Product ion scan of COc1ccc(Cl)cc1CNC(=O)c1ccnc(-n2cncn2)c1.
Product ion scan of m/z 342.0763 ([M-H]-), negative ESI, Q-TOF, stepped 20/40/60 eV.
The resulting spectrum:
68.0258 212
145.0522 645
180.9937 25
196.0172 144
310.0502 33
342.0762 999
CCS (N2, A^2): 182.7
